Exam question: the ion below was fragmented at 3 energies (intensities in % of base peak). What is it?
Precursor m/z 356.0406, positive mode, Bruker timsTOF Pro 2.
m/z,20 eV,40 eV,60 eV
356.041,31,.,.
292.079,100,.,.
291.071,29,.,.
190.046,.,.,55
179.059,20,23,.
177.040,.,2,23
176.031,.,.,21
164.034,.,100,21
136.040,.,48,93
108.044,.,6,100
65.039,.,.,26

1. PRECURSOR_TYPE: [M+H-H2O]+
2. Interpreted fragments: 164.034 C8H6NO3+, 136.040 C7H6NO2+
3. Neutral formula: C15H13F2NO6S
4. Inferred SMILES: COc1cc(C(=O)O)cc(NS(=O)(=O)c2c(F)cccc2F)c1OC
5. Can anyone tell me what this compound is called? 3-(2,6-difluorobenzenesulfonamido)-4,5-dimethoxybenzoic acid
